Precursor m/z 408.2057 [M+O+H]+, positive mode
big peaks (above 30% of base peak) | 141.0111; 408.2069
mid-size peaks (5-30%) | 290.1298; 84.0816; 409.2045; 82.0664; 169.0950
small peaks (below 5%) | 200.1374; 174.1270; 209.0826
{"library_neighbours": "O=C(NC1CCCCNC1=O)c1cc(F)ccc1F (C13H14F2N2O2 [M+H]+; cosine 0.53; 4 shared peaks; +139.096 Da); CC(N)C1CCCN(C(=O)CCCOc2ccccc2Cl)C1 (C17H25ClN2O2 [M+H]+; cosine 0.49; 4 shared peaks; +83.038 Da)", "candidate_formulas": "C14H29F4N5OS (+1.6 ppm), C21H30ClN3O2 (+2.2 ppm), C15H31F2NO8 (+4.4 ppm), C24H26FN3O (-6.3 ppm), C18H31ClF5N (-7.7 ppm); 63 CHNOPSFCl formulas within 10 ppm", "formula": "C21H30ClN3O2", "precursor_ion": "C21H31ClN3O3+", "fragments": "290.1298 C17H21ClNO+, 174.1270 C12H16N+, 141.0111 C7H6ClO+, 84.0816 C5H10N+, 82.0664 C5H8N+", "smiles": "c1cc(OC2CCCC2)c(CN2CCC(N3CCCNC3=O)CC2)cc1Cl", "instrument": "Bruker timsTOF Pro 2", "collision_energy": "20/40/60 eV combined"}
